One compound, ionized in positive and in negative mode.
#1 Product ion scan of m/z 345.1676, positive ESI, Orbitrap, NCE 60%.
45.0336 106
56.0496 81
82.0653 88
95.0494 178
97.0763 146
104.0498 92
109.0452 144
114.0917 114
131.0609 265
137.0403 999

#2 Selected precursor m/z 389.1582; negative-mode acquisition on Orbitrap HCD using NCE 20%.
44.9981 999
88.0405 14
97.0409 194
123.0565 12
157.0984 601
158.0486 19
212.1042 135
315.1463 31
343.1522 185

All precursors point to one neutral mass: 344.1603 from 345.1676 as [M+H]+; 344.1600 from 389.1582 as [M+HCOO]-.
- Proposed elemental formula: C16H20N6O3
- What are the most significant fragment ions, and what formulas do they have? from the [M+HCOO]- precursor, 343.1522 C16H19N6O3-; 157.0984 C7H13N2O2-
- Best-matching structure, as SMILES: COCC(=O)N1CCN(C(=O)Cn2nnnc2-c2ccccc2)CC1
